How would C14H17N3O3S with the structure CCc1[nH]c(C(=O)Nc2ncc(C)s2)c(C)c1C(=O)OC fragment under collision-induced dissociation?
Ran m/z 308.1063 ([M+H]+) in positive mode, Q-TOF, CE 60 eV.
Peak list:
strong (>30%): 115.0329 [C4H7N2S+]
medium (5-30%): 134.0605 [C8H8NO+] 73.0117 88.0219 106.0657 [C7H8N+] 79.0555 162.0552 [C9H8NO2+] 77.0401 79.0189 151.0638 [C8H9NO2+]
weak (<5%): 136.0407 [C7H6NO2+]
CCS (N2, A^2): 261.9
